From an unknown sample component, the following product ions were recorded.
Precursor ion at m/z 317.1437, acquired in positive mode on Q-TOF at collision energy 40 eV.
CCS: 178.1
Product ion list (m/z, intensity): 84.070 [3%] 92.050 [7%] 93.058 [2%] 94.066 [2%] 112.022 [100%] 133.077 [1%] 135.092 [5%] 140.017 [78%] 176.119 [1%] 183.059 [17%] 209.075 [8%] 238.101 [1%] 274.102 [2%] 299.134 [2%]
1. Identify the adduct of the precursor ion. [M+H]+
2. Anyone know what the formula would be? C16H20N4OS
3. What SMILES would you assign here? CCc1ncc(C(=O)N2CCN(Cc3ccccn3)CC2)s1
